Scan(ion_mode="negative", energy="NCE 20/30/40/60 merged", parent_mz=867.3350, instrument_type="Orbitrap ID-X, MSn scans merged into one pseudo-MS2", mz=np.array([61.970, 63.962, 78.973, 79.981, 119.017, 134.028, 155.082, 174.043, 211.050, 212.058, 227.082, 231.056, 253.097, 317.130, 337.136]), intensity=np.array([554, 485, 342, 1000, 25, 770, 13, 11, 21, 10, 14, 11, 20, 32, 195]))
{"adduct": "[M-H]-", "formula": "C40H52F4N6O9S", "fragments": "134.028 C4H8NO2S-; 79.981 H2NO2S-; 78.973 HNO2S-; 63.962 O2S-; 61.970 NOS-", "rdbe": "16", "groups": "amide; lactam; methoxy; sulfonamide; carbamate; benzene ring; pyrrolidine", "name": "Voxilaprevir", "smiles": "CCC1C2CN(C(=O)C(C(C)(C)C)NC(=O)OC3CC3CCCCC(F)(F)c3nc4ccc(OC)cc4nc3O2)C1C(=O)NC1(C(=O)NS(=O)(=O)C2(C)CC2)CC1C(F)F"}
